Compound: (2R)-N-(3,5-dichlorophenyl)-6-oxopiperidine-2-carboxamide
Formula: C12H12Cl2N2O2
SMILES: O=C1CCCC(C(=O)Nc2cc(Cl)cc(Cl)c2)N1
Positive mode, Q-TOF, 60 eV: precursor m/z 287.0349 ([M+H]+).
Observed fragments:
- +++ [>30%]: 98.061 70.065
- ++ [5-30%]: 127.018 157.076 67.040 100.006
- + [<5%]: 164.027 130.066 160.090 103.056
